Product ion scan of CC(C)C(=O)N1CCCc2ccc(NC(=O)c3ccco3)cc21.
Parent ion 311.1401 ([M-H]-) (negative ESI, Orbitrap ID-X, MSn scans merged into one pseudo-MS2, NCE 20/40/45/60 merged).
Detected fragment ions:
311.1396	100	C18H19N2O3-
173.0716	45	C10H9N2O-
67.0183	25	C4H3O-
41.9984	17	CNO-
171.0562	12	C10H7N2O-
243.1125	5	C14H15N2O2-
143.0613	4	C9H7N2-
